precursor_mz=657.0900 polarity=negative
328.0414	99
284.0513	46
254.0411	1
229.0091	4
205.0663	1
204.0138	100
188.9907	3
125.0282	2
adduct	[2M-H]-
neutral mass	329.0482
formula	C12H12FN3O5S
smiles	COc1ccc(S(=O)(=O)Nc2cc(C(=O)O)n(C)n2)cc1F
instrument	Bruker timsTOF Pro 2
collision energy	20/40/60 eV combined
ccs	227.7
